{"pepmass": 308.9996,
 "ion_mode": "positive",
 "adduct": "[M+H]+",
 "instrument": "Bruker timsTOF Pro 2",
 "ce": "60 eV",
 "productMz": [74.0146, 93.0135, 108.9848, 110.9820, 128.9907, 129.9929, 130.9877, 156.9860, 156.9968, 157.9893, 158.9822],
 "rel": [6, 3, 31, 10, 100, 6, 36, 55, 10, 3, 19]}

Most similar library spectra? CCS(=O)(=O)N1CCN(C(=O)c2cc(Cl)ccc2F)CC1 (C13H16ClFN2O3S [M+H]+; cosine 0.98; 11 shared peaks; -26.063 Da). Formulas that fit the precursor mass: C14H7Cl2FN2O (+1.2 ppm), C9H9FN2O5S2 (-4.4 ppm), C11H7ClF2O6 (+7.8 ppm); 82 CHNOPSFCl formulas within 10 ppm. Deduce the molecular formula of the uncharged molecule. C14H7Cl2FN2O. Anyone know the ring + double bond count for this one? 11. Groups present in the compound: amide, nitrile, benzene ring, aryl fluoride, aryl chloride. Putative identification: 4-chloro-N-(3-chloro-4-cyanophenyl)-2-fluorobenzamide. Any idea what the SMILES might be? N#Cc1ccc(NC(=O)c2ccc(Cl)cc2F)cc1Cl.
